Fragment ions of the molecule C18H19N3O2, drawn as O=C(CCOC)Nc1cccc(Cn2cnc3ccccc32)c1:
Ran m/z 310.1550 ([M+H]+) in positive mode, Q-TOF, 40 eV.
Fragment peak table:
#Product m/z, I, assignment
79.0553, 112, C6H7+
85.0294, 198, C4H5O2+
91.0552, 474, C7H7+
106.0657, 670, C7H8N+
120.0816, 566, C8H10N+
132.0815, 402, C9H10N+
134.0608, 999, C8H8NO+
134.0973, 106, C9H12N+
142.0658, 180, C10H8N+
150.0921, 207, C9H12NO+
160.0766, 366, C10H10NO+
162.0920, 133, C10H12NO+
